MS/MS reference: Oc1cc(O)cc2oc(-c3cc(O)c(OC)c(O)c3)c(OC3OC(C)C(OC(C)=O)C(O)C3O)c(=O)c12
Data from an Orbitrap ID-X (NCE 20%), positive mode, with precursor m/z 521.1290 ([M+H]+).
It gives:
333.0609   100.0 <C16H13O8+>, 129.0546   43.2 <C6H9O3+>, 189.0761   24.5 <C8H13O5+>, 69.0334   11.1 <C4H5O+>, 111.0441   9.7 <C6H7O2+>, 83.0491   5.4 <C5H7O+>
